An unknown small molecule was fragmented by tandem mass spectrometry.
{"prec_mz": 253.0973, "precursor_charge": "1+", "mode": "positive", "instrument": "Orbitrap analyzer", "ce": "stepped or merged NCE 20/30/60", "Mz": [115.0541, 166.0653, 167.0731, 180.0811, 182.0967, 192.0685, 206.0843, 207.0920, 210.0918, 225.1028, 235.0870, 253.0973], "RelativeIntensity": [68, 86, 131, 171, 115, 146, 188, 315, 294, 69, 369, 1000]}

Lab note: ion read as [M+H]+, so M = 253.0973 - 1.0073 = 252.0900 Da.
We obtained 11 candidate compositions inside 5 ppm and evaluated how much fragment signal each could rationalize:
C6H14FN6O2P +0.1 ppm, 100%
C7H14ClFN6O -0.6 ppm, 41%
C15H12N2O2 +0.6 ppm, 100%
C7H13F5N2O2 +1.2 ppm, 52%
Fragment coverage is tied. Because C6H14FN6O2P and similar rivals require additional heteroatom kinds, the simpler C15H12N2O2 is chosen (+0.6 ppm; RDBE 11).
The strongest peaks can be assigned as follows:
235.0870 C15H11N2O+, loss of water (H2O)
210.0918 C14H12NO+, loss of isocyanic acid (CHNO)
207.0920 C14H11N2+, loss of CH2O2
206.0843 C14H10N2+, loss of CH3O2
192.0685 C13H8N2+, loss of C2H5O2
180.0811 C13H10N+, loss of C2H3NO2
167.0731 C12H9N+, loss of C3H4NO2
Verdict: c12ccccc1C(=O)NC(=O)C2=Cc1cccn1C (formula C15H12N2O2).
